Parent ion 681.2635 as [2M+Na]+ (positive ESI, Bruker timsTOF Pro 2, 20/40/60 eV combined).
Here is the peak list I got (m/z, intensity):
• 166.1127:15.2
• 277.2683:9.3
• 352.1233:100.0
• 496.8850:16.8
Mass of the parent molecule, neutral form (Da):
329.1376
What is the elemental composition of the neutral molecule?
C17H19N3O4
Best-matching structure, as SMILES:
CCOc1cc(C(=O)NC(C)C(=O)N2CCc3ccccc32)on1
